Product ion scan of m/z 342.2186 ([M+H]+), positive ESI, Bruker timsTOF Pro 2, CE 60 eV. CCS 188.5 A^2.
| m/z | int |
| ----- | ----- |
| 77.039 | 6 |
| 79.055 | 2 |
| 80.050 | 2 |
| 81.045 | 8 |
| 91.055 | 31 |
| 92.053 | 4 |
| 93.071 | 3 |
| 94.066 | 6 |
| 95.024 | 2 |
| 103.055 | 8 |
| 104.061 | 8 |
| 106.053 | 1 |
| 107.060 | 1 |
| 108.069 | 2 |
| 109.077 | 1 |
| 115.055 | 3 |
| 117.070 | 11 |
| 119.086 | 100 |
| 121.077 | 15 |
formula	C20H27N3O2
groups	amide, benzene ring, pyrazole
smiles	Cc1ccc(CNC(=O)C2CCOC2c2ccnn2C(C)C)c(C)c1
